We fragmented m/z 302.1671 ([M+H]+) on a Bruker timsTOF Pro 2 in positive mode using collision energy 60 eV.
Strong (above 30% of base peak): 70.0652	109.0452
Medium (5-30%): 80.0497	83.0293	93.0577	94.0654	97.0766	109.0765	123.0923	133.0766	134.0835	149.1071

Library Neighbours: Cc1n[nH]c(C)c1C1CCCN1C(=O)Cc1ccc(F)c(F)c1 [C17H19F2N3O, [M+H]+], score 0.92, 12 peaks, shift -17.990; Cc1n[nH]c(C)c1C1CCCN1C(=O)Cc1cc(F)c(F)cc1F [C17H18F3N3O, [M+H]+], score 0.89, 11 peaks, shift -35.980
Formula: C17H20FN3O
Fragments: 109.0765 C6H9N2+; 109.0452 C7H6F+; 94.0654 C6H8N+; 93.0577 C6H7N+; 70.0652 C4H8N+
Diagnostic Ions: 109.0452 = fluorobenzyl; 70.0652 = pyrrolinium (proline/pyrrolidine immonium)
Rdbe: 9
Groups: amide; benzene ring; pyrrolidine; pyrazole; aryl fluoride
Smiles: Cc1n[nH]c(C)c1C1CCCN1C(=O)Cc1cccc(F)c1
